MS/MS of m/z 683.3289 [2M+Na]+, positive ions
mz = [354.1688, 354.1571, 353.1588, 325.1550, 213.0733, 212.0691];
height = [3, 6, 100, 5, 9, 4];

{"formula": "C17H22N4O3", "precursor_ion": "C34H44N8NaO6+", "smiles": "C1(=O)C(n2cc(C(C)(C)OC)nn2)CCN1c1ccccc1OC", "instrument": "Bruker timsTOF Pro 2", "collision_energy": "20/40/60 eV combined", "ccs": "257.4"}
